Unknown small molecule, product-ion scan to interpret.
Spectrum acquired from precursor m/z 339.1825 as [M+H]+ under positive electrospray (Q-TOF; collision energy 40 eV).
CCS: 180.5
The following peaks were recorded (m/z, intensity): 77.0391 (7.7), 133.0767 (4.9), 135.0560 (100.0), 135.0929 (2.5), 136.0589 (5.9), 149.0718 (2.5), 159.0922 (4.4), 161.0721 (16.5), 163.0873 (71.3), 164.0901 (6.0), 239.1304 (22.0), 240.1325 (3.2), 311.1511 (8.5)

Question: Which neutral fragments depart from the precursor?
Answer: C2H4 (ethylene) to 311.1511
Question: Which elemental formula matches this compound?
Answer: C19H22N4O2
Question: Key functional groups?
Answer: amide, lactam, benzene ring, pyrazole
Question: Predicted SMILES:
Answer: CN1C(=O)CCN(C(=O)c2cc(C3CC3)nn2CC)c2ccccc21
Question: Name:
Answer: 5-(3-cyclopropyl-1-ethyl-1H-pyrazole-5-carbonyl)-1-methyl-2,3,4,5-tetrahydro-1H-1,5-benzodiazepin-2-one
